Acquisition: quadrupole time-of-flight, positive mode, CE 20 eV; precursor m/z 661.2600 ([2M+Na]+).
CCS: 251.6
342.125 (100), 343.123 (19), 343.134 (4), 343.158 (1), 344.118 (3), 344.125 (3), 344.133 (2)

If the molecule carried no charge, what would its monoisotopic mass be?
319.1354
Elemental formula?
C16H21N3O2S
